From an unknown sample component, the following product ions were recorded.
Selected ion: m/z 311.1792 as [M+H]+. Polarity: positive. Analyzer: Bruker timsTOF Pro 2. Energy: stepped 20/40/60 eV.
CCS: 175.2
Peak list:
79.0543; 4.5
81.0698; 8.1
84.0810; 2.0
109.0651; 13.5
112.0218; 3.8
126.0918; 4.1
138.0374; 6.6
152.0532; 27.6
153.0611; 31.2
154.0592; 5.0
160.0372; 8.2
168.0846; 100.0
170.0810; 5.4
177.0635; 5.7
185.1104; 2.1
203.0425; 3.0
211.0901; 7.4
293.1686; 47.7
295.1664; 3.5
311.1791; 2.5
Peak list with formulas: 293.1686 C16H25N2OS+, 168.0846 C9H14NS+, 153.0611 C8H11NS+, 152.0532 C8H10NS+, 109.0651 C7H9O+. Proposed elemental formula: C16H26N2O2S. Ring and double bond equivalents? 5. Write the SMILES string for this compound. CC(NC(=O)CC(C)(O)C1CC1)c1nc(C(C)(C)C)cs1.
